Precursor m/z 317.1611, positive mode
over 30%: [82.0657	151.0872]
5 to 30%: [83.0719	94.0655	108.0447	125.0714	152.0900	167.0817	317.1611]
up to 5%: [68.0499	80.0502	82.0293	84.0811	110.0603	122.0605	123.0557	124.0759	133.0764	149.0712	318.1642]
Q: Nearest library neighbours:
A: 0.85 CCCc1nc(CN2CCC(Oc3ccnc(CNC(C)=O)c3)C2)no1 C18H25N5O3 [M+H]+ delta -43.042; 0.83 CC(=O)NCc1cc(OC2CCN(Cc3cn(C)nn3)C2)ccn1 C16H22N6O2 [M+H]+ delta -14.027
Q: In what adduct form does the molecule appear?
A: [M+H]+
Q: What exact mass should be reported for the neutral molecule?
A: 316.1535
Q: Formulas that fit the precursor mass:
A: C16H20N4O3 (+0.9 ppm), C9H26ClN6O2P (-1.6 ppm), C8H25ClN8OS (-7.1 ppm), C11H26F2N4S2 (-9.1 ppm); 37 CHNOPSFCl formulas within 10 ppm
Q: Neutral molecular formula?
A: C16H20N4O3
Q: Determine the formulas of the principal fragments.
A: 167.0817 C8H11N2O2+; 151.0872 C8H11N2O+; 125.0714 C6H9N2O+; 123.0557 C6H7N2O+; 108.0447 C6H6NO+; 94.0655 C6H8N+; 84.0811 C5H10N+; 82.0657 C5H8N+
Q: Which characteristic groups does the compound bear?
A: amide, tertiary amine, pyridine, pyrrolidine
Q: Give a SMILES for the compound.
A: CC(=O)NCc1cc(OC2CCN(Cc3ccon3)C2)ccn1
Q: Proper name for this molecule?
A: N-{[4-({1-[(1,2-oxazol-3-yl)methyl]pyrrolidin-3-yl}oxy)pyridin-2-yl]methyl}acetamide
Q: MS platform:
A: Bruker timsTOF Pro 2
Q: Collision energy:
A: 20/40/60 eV combined
Q: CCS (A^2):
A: 170.1
